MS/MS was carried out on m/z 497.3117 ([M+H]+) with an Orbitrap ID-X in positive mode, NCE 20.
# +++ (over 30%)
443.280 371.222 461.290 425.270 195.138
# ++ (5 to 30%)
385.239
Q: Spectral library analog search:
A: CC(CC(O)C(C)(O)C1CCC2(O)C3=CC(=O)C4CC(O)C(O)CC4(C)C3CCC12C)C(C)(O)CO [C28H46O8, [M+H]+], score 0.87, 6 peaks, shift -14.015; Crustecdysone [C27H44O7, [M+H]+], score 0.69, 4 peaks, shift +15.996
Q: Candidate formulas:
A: C28H48O3S2 (-0.1 ppm), C27H44O8 (+1.6 ppm), C29H41FN4S (+1.7 ppm), C25H46F2O5S (+2.1 ppm), C27H43F2N2O2P (+2.8 ppm); 57 CHNOPSFCl formulas within 5 ppm
Q: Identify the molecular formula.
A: C27H44O8
Q: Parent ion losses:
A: H4O2 (two waters) to 461.290
Q: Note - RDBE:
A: 6
Q: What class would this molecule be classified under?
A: Steroids and steroid derivatives / Bile acids, alcohols and derivatives
Q: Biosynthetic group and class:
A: Terpenoids / Steroids
Q: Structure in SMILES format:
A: CC(O)(CO)CCC(O)C(C)(O)C1CCC2(O)C3=CC(=O)C4CC(O)C(O)CC4(C)C3CCC12C
Q: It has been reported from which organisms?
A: Vitex glabrata, Chenopodium quinoa, Vitex pinnata, Vitex canescens
